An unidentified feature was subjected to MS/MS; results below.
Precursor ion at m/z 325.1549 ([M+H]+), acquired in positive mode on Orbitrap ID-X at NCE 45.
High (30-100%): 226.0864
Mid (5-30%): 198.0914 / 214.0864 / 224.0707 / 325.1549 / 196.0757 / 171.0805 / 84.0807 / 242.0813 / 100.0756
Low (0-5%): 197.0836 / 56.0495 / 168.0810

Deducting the [M+H]+ adduct from the precursor gives 325.1549 - 1.0073 = 324.1476 Da.
Mass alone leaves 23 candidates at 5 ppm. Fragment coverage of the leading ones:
C11H22ClFN6O2 -0.2 ppm, 97%
C10H22FN6O3P +0.4 ppm, 99%
C19H20N2O3 +0.7 ppm, 100%
C9H18F2N8O3 +1.9 ppm, 99%
C19H20N2O3 is favoured by the fragmentation data (+0.7 ppm; RDBE 11).
Assign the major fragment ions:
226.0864 C14H12NO2+, loss of C5H9NO
224.0707 C14H10NO2+, loss of C5H11NO
198.0914 C13H12NO+, loss of C6H9NO2
196.0757 C13H10NO+, loss of C6H11NO2
84.0807 C5H10N+, loss of C14H11NO3
All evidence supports C19H20N2O3 with the connectivity O=C(c1cncc(-c2ccc3c(c2)CCO3)c1)N1CCCC1CO.
The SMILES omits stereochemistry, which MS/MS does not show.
